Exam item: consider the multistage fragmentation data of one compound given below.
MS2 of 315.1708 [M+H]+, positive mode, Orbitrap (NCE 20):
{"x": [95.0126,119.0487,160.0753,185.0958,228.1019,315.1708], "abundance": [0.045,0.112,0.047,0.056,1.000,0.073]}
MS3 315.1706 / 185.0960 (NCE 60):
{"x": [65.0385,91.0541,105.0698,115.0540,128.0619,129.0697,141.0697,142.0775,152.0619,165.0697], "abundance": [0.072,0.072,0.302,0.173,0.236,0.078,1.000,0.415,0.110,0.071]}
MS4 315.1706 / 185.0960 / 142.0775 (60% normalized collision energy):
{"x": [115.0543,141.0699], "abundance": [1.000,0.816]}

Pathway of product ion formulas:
C18H23N2O3+, minus C5H10N2O2 gives C13H13O+, minus C2H3O gives C11H10+
So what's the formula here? C18H22N2O3. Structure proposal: c1cc(C(CNC(=O)c2ccco2)N2CCOCC2)ccc1C.
